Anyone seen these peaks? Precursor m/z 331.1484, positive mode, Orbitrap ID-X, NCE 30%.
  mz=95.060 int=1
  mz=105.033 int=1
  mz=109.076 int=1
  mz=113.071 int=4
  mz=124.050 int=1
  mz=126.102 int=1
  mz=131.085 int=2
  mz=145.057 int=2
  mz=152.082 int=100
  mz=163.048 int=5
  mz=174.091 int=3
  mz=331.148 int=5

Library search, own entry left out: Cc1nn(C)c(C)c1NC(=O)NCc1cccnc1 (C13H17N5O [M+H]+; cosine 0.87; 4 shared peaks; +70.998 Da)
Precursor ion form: [M+H]+
What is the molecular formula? C13H17F3N6O
Which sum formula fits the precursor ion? C13H18F3N6O+
Identify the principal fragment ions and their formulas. 163.048 C6H6F3N2+, 152.082 C7H10N3O+
Calc. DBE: 7
Tentative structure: O=C(NCc1cc(C(F)(F)F)nn1C)Nc1cn(C)nc1CC
What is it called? 3-(3-ethyl-1-methyl-1H-pyrazol-4-yl)-1-{[1-methyl-3-(trifluoromethyl)-1H-pyrazol-5-yl]methyl}urea
